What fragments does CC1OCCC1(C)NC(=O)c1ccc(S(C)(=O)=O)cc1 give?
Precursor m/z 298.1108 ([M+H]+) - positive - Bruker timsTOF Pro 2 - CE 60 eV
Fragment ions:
	(76.0314 | 4)
	(77.0393 | 10)
	(78.0470 | 5)
	(79.0552 | 11)
	(91.0565 | 5)
	(92.0258 | 19)
	(93.0342 | 66)
	(103.0419 | 4)
	(104.0264 | 18)
	(105.0337 | 8)
	(109.0113 | 5)
	(120.0212 | 6)
	(121.0291 | 100)
	(122.0573 | 3)
	(155.0166 | 3)
	(183.0118 | 12)
